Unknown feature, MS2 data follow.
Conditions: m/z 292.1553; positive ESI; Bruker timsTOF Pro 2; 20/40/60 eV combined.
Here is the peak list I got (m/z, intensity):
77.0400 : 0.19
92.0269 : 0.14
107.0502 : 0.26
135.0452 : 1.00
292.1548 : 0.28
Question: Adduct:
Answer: [M+H]+
Question: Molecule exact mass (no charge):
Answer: 291.1471
Question: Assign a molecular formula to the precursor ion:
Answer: C16H22NO4+
Question: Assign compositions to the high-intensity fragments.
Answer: 135.0452 C8H7O2+; 107.0502 C7H7O+; 92.0269 C6H4O+; 77.0400 C6H5+
Question: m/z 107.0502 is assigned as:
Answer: C7H7O+
Question: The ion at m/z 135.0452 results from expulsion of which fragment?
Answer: C8H15NO2
Question: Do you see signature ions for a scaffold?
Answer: 135.0452 = methylenedioxybenzyl or methoxybenzoyl, 77.0400 = phenyl
Question: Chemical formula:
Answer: C16H21NO4
Question: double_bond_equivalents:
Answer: 7
Question: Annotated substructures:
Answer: ester; amide; methoxy; benzene ring; piperidine
Question: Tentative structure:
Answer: CCOC(=O)C1CCN(C(=O)c2cccc(OC)c2)CC1
